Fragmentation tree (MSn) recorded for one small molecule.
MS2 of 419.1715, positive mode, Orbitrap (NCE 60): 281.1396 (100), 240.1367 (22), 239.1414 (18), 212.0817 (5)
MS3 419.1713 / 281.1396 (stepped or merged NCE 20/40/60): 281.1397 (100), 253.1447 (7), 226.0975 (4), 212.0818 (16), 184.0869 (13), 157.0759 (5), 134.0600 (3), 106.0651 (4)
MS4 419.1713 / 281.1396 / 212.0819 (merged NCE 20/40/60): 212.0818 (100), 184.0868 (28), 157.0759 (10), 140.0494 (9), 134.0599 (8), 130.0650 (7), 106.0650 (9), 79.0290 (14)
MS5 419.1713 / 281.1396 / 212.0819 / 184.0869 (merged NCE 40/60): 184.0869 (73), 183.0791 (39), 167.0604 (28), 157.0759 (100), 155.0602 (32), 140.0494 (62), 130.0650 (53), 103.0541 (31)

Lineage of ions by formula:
C23H23N4O4+, minus C7H6O3 gives C16H17N4O+, minus C4H7N gives C12H10N3O+, minus CO gives C11H10N3+
What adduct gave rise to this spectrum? [M+H]+
Best-fit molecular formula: C23H22N4O4
Inferred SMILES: O=C(COc1ccc2c(c1)OCO2)Nc1ccc(-c2ccc(N3CCCC3)nn2)cc1
